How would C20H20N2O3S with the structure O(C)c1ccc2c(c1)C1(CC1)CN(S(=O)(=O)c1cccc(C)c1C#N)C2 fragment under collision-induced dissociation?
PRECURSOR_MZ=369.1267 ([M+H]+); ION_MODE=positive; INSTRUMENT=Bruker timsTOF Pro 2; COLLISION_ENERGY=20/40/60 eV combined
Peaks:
89.0383 5 C7H5+
115.0543 19 C9H7+
116.0495 14 C8H6N+
128.0621 10 C10H8+
129.0693 8 C10H9+
130.0749 8
141.0702 12 C11H9+
143.0494 8 C10H7O+
145.0620 8
158.0729 53 C11H10O+
160.0760 22 C10H10NO+
173.0961 100 C12H13O+
180.0115 6 C8H6NO2S+
188.1072 12 C12H14NO+
209.0380 10 C9H9N2O2S+
369.1265 4 C20H21N2O3S+
